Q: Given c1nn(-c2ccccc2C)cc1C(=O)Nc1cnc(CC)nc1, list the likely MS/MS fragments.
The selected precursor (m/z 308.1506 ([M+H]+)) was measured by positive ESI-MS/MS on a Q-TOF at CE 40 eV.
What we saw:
#  mass/charge  norm. int.  Annotation
1  124.0880  13  C6H10N3+
2  125.0721  4
3  130.0659  6
4  150.0671  10  C7H8N3O+
5  157.0770  5  C10H9N2+
6  159.0575  3
7  185.0718  100  C11H9N2O+
8  308.1515  3  C17H18N5O+
Collision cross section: 184.3
